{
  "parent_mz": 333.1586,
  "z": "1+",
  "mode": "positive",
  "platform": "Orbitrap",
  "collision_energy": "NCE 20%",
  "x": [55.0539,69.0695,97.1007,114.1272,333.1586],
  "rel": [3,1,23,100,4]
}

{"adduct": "[M+H]+", "candidate_formulas": "C13H24N4O4S (-1.5 ppm), C18H24ClF3 (-1.6 ppm), C19H19F3N2 (+3.9 ppm); 24 CHNOPSFCl formulas within 5 ppm", "formula": "C13H24N4O4S", "fragments": "114.1272 C7H16N+, 97.1007 C7H13+, 55.0539 C4H7+", "smiles": "CC(C)CC(C)(CN)NS(=O)(=O)c1cn(C)c(=O)n(C)c1=O"}
